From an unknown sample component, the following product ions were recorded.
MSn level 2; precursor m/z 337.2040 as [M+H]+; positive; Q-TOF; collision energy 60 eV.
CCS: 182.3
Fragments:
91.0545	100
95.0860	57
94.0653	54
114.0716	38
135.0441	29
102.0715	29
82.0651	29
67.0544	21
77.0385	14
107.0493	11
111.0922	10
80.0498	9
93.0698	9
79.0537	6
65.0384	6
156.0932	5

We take [M+H]+, so the intact neutral weighs 337.2040 - 1.0073 = 336.1967 Da.
Formula: C17H25FN4O2, +1.7 ppm, RDBE 7 (one of 27 candidates at 10 ppm).
Observed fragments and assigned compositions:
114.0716 C6H9FN+, loss of C11H17N3O2
102.0715 C5H9FN+, loss of C12H17N3O2
95.0860 C7H11+, loss of C10H15FN4O2
94.0653 C6H8N+, loss of C11H18FN3O2
91.0545 C7H7+, loss of C10H19FN4O2
82.0651 C5H8N+, loss of C12H18FN3O2
67.0544 C5H7+, loss of C12H19FN4O2
Proposed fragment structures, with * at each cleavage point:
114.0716 *CC1CC(F)CN1C*
95.0860 *CC1=CCCCC1
Pretty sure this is Cc1nc(CN2CC(F)CC2CNC(=O)CC2=CCCCC2)no1 - formula checks out as C17H25FN4O2.
